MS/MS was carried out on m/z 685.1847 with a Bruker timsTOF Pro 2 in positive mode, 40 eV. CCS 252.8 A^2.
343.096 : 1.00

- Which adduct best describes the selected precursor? [2M+H]+
- Which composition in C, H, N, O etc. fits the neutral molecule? C17H15ClN4O2
- PRECURSOR_FORMULA: C34H31Cl2N8O4+
